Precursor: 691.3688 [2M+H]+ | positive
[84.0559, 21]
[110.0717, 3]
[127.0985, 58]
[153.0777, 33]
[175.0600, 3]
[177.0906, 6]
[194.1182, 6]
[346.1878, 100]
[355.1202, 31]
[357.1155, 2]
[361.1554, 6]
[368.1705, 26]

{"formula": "C17H23N5O3", "fragments": "346.1878 C17H24N5O3+; 177.0906 C11H13O2+; 153.0777 C6H9N4O+; 127.0985 C5H11N4+; 84.0559 C3H6N3+", "smiles": "CC(NC(=O)NCC(C)(C)c1ccc2c(c1)OCO2)c1nncn1C", "instrument": "Bruker timsTOF Pro 2", "collision_energy": "20/40/60 eV combined", "ccs": "248.8"}
